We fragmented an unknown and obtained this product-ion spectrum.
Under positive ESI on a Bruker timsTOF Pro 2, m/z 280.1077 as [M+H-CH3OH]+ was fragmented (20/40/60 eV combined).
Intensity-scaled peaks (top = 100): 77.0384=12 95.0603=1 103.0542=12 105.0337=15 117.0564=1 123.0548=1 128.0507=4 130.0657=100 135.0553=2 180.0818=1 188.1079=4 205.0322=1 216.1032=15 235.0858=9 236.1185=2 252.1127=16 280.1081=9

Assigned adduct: [M+H-CH3OH]+. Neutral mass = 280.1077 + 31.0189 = 311.1266 Da.
Entry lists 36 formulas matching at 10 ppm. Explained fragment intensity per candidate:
C17H17N3O3 -1.1 ppm, 99%
C8H19FN7O3P -1.5 ppm, 99%
C11H18N7O2P +2.2 ppm, 98%
C14H18FN3O4 -4.8 ppm, 99%
Tie-break: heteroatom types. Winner C17H17N3O3 (-1.1 ppm, RDBE 11); runner-up C14H18FN3O4 needs more element kinds.
Product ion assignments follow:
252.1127 C15H14N3O+, loss of carbon monoxide (CO)
235.0858 C15H11N2O+, loss of formamide (or NH3 + CO) (CH3NO)
130.0657 C9H8N+, loss of C7H6N2O2; indolylmethyl (quinolinium)
128.0507 C9H6N+, loss of C7H8N2O2
77.0384 C6H5+, loss of C10H9N3O2; phenyl
Fragment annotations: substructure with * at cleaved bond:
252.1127 *c1[nH]c(C)cc1NC(=O)Cc1c[nH]c2ccccc12
130.0657 *Cc1c[nH]c2ccccc12
128.0507 *Cc1c[nH]c2ccccc12
Best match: COC(=O)c1[nH]c(C)cc1NC(=O)Cc1c[nH]c2ccccc12 [C17H17N3O3]
